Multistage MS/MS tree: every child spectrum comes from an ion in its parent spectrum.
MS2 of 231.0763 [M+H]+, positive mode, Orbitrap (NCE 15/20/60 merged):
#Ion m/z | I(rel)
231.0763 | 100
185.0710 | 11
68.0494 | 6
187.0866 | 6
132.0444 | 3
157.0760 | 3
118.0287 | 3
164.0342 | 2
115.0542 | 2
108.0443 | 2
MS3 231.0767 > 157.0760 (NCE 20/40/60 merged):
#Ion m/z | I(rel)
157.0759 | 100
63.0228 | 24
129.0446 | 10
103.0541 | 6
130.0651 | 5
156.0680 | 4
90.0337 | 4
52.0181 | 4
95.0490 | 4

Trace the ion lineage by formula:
C12H11N2O3+ -(C2H2O3)-> C10H9N2+
Identify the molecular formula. C12H10N2O3. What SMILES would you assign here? O=C(O)c1ccc2c(=O)n3c(nc2c1)CCC3.
